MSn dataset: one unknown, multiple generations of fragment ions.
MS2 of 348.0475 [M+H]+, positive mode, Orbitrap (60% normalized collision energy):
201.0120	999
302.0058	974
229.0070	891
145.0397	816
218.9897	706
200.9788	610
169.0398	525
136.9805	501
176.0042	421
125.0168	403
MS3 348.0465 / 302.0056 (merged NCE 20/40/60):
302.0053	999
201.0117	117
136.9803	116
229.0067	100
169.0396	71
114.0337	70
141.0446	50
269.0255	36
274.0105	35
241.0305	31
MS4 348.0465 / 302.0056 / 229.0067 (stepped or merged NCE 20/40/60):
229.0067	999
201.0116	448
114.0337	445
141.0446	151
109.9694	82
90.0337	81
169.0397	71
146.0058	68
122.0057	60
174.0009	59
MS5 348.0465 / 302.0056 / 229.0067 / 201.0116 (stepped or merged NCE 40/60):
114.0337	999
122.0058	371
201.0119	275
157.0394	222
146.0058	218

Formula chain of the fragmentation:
C15H14N3O3S2+, minus C2H6O gives C13H8N3O2S2+
What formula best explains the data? C15H13N3O3S2. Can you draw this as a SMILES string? CCOC(=O)c1cnc(SC)nc1Sc1nc2ccccc2o1.
